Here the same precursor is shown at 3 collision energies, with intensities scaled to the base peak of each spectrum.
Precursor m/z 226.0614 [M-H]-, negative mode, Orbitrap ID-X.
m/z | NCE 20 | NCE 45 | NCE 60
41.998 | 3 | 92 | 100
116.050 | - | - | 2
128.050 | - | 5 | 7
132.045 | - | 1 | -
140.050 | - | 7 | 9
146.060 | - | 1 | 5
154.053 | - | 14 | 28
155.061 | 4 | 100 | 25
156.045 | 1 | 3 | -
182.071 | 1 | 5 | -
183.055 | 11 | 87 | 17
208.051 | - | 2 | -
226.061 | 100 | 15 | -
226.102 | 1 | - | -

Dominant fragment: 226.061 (C12H8N3O2-) at low energy, 41.998 (CNO-) at high energy.
Write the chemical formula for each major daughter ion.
183.055 C11H7N2O-, 155.061 C10H7N2-, 154.053 C10H6N2-, 41.998 CNO-
Determine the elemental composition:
C12H9N3O2
Elucidated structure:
c1cccc2c1N=CC2=Cc1[nH]c(=O)[nH]c1O
